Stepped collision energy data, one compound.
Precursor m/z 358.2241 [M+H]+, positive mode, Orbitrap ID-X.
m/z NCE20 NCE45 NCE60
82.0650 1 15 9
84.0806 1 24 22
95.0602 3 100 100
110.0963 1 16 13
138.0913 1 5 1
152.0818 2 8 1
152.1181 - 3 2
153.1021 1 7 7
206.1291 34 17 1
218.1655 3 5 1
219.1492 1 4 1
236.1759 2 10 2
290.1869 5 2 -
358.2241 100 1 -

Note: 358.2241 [C19H28N5O2+] is the top peak at low CE, replaced by 95.0602 [C5H7N2+] once the energy is high.
Question: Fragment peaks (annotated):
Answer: 236.1759 C13H22N3O+; 206.1291 C11H16N3O+; 110.0963 C7H12N+; 95.0602 C5H7N2+; 84.0806 C5H10N+; 82.0650 C5H8N+
Question: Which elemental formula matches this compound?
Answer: C19H27N5O2
Question: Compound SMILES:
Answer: CC(C(=O)N1CCC(COc2ccc(C(C)(C)C)nn2)C1)n1cccn1
